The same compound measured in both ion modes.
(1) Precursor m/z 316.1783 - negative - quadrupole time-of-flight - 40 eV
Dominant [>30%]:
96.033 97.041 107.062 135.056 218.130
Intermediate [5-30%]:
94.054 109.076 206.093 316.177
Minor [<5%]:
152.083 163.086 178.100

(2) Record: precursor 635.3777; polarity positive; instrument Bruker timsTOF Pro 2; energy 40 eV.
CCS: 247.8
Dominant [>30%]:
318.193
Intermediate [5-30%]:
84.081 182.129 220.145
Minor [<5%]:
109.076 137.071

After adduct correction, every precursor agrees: 317.1856 from 316.1783 as [M-H]-; 317.1852 from 635.3777 as [2M+H]+.
1. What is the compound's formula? C16H23N5O2
2. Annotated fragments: from the [2M+H]+ precursor, 318.193 C16H24N5O2+; 220.145 C12H18N3O+; 182.129 C9H16N3O+; 109.076 C6H9N2+; 84.081 C5H10N+
3. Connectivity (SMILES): c1(OC2CCCC2NC(=O)Cc2c(C)n[nH]c2C)cnn(C)c1
4. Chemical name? 2-(3,5-dimethyl-1H-pyrazol-4-yl)-N-[(1S,2R)-2-[(1-methyl-1H-pyrazol-4-yl)oxy]cyclopentyl]acetamide
